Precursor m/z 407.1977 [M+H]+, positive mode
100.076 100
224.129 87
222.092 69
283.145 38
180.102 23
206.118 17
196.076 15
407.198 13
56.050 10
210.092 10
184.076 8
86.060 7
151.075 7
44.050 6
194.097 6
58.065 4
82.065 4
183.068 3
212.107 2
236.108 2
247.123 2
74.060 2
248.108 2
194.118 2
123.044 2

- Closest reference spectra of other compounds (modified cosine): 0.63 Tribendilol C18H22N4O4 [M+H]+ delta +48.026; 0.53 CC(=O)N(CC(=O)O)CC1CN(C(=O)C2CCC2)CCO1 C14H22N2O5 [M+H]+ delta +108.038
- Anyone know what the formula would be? C24H26N2O4
- Calculated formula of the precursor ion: C24H27N2O4+
- Superclass/class: Indoles and derivatives / Carbazoles
- Enter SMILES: COc1ccccc1OCCNCC(O)COc1cccc2[nH]c3ccccc3c12
- Compound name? carvedilol
- MS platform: Orbitrap ID-X
- CE: 30% (normalized)
